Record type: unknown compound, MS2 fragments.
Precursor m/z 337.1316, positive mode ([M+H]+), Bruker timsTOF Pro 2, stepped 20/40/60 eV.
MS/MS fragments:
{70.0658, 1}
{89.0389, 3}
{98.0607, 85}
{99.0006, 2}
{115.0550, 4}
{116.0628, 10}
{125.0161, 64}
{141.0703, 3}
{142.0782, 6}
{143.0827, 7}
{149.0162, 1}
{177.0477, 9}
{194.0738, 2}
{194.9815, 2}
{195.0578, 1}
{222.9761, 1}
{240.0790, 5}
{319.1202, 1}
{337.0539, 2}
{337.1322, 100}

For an [M+H]+ ion, the uncharged species has mass 337.1316 - 1.0073 = 336.1243 Da.
formula_candidates=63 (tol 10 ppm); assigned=C17H21ClN2O3; error=+0.8 ppm; rdbe=8
Major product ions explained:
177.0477 C11H10Cl+, loss of C6H12N2O3
143.0827 C6H11N2O2+, loss of C11H11ClO
125.0161 C7H6Cl+, loss of C10H16N2O3; chlorobenzyl
116.0628 C9H8+, loss of C8H14ClN2O3
98.0607 C5H8NO+, loss of C12H14ClNO2
Final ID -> CN1C(=O)CCC1C(=O)NC1(Cc2ccc(Cl)cc2)CCOC1 | C17H21ClN2O3
